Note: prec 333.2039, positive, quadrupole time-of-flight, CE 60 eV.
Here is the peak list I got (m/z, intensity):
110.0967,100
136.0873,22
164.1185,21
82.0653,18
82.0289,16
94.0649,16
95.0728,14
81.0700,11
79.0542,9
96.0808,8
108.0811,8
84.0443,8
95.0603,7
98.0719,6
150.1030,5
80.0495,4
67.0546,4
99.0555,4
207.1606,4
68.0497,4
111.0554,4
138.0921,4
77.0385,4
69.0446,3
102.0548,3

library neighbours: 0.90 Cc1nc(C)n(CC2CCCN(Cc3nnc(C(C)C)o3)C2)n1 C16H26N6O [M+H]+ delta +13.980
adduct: [M+H]+
candidate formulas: C11H27F3N6S (-1.1 ppm), C16H24N6O2 (+1.7 ppm), C13H28N6O2S (-8.5 ppm); 28 CHNOPSFCl formulas within 10 ppm
formula: C16H24N6O2
fragments: 164.1185 C9H14N3+, 136.0873 C7H10N3+, 110.0967 C7H12N+, 95.0728 C6H9N+, 94.0649 C6H8N+, 82.0653 C5H8N+, 82.0289 C4H4NO+, 81.0700 C6H9+
smiles: Cc1cc(NC(=O)CN2CCCC(Cn3nc(C)nc3C)C2)on1
name: 2-{3-[(3,5-dimethyl-1H-1,2,4-triazol-1-yl)methyl]piperidin-1-yl}-N-(3-methyl-1,2-oxazol-5-yl)acetamide
